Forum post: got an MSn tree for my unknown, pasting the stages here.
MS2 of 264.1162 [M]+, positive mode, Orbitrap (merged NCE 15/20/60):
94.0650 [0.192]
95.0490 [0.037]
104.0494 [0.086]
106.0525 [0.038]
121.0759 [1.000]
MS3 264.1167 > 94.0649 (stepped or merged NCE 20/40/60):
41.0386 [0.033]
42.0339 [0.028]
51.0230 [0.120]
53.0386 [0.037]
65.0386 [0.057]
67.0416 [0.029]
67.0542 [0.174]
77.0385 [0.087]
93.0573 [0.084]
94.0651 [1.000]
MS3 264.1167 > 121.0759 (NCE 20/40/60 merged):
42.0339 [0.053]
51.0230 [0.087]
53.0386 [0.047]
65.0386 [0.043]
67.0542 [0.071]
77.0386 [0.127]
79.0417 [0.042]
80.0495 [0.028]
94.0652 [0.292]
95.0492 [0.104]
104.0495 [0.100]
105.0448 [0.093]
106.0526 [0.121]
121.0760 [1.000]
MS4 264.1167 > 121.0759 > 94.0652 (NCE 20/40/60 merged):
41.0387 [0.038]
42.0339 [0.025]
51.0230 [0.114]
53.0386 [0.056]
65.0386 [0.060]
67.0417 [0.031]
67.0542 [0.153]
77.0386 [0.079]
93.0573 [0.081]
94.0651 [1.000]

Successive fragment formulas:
C13H18N3OS+ -(C7H10N2OS)-> C6H8N+
C13H18N3OS+ -(C6H9NOS)-> C7H9N2+ -(CHN)-> C6H8N+
Formula: C13H18N3OS+
Class: Pyridines and derivatives / Aminopyridines and derivatives
Smiles: Cc1ccc(C[n+]2csc(CCO)c2C)c(N)n1
